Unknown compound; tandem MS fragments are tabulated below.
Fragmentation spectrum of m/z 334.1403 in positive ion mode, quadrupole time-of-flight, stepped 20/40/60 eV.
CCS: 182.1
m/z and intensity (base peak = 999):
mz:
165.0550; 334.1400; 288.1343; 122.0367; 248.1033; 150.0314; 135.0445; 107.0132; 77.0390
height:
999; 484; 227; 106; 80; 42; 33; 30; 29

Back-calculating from [M+H]+, 334.1403 - 1.0073 yields a neutral mass of 333.1330 Da.
Formula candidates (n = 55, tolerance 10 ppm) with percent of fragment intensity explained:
C16H19N3O5 +1.7 ppm, 100%
C14H24NO6P -3.3 ppm, 100%
C11H20ClN7O3 +4.2 ppm, 100%
Candidate C16H19N3O5 preferred (+1.7 ppm, RDBE 9); candidates such as C14H24NO6P achieve the same coverage only with more heteroatom kinds.
Here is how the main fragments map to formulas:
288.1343 C15H18N3O3+, loss of formic acid (or H2O + CO) (CH2O2)
248.1033 C12H14N3O3+, loss of C4H6O2
165.0550 C9H9O3+, loss of C7H11N3O2
150.0314 C6H4N3O2+, loss of C10H16O3
135.0445 C8H7O2+, loss of C8H13N3O3; methylenedioxybenzyl or methoxybenzoyl
122.0367 C5H4N3O+, loss of C11H16O4
Candidate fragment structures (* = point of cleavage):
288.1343 *C(C)(C)n1cc(NC(=O)c2ccc(OC)cc2OC)cn1
248.1033 *n1cc(NC(=O)c2ccc(OC)cc2OC)cn1
165.0550 *C(=O)c1ccc(OC)cc1OC
135.0445 *c1ccc(OC)cc1OC
Taken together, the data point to COc1ccc(C(=O)Nc2cnn(C(C)(C)C(=O)O)c2)c(OC)c1 (C16H19N3O5).
